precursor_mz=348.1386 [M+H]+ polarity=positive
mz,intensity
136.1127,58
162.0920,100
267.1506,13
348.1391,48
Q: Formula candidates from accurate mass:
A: C17H21N3O3S (+2.8 ppm), C13H21N3O8 (-4.4 ppm), C17H21F4NS (-5.1 ppm), C14H19F2N3O5 (+5.9 ppm), C14H17N7O4 (-8.3 ppm); 72 CHNOPSFCl formulas within 10 ppm
Q: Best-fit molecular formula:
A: C17H21N3O3S
Q: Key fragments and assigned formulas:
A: 267.1506 C17H19N2O+, 162.0920 C10H12NO+, 136.1127 C9H14N+
Q: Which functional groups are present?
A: amide; sulfonamide; benzene ring
Q: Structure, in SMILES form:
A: Cc1cc(C(=O)Nc2ccc(CS(N)(=O)=O)cc2)c(C)n1C1CC1
Q: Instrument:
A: Bruker timsTOF Pro 2
Q: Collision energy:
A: 20 eV
Q: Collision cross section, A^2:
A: 189.4
